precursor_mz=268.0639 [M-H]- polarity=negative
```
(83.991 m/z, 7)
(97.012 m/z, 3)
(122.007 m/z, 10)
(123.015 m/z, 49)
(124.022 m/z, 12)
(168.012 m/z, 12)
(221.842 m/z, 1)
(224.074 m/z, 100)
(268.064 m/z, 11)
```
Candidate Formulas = C13H8FN5O (-0.4 ppm), C12H15NO4S (-3.7 ppm), C8H8F5N5 (+4.4 ppm); 11 CHNOPSFCl formulas within 5 ppm
Formula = C12H15NO4S
Fragments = 224.074 C11H14NO2S-; 124.022 C6H6NS-; 123.015 C6H5NS-
Neutral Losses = CO2 (carbon dioxide) to 224.074
Groups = carboxylic acid, carbamate, thiophene
Smiles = O=C(O)c1cc2c(s1)CCN2C(=O)OC(C)(C)C
Instrument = Orbitrap ID-X
Collision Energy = NCE 15/20/60 merged
